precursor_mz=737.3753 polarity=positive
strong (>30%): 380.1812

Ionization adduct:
[2M+Na]+
Identify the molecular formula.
C17H23N7O2
Interpreted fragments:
380.1812 C17H23N7NaO2+
Instrument:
Bruker timsTOF Pro 2
Collision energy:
20 eV
Collision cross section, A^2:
257.4
